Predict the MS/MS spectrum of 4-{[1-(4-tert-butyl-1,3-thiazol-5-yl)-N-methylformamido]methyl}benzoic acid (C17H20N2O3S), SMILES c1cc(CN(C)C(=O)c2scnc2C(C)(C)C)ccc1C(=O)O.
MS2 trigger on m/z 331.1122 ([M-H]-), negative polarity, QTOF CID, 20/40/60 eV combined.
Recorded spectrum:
98.0194, int 5
113.0426, int 78
140.0537, int 69 (C7H10NS-)
197.0756, int 31 (C9H13N2OS-)
260.1128, int 7
287.1234, int 50 (C16H19N2OS-)
331.1132, int 100 (C17H19N2O3S-)
Collision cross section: 192.1
